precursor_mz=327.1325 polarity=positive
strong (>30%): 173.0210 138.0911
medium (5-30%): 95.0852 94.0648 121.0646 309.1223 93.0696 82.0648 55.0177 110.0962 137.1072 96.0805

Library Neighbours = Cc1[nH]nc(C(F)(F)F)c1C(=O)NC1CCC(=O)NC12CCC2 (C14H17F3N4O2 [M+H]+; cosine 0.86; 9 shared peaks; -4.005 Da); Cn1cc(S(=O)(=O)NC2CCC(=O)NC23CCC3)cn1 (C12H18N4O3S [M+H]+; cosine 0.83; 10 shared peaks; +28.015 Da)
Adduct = [M+H]+
Formula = C16H17F3N2O2
Fragments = 309.1223 C16H16F3N2O+; 173.0210 C8H4F3O+; 121.0646 C8H9O+; 95.0852 C7H11+; 94.0648 C6H8N+
Smiles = O=C1CCC(NC(=O)c2cccc(C(F)F)c2F)C2(CCC2)N1
Name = 3-(difluoromethyl)-2-fluoro-N-{6-oxo-5-azaspiro[3.5]nonan-9-yl}benzamide
Instrument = Orbitrap ID-X
Collision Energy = NCE 30%
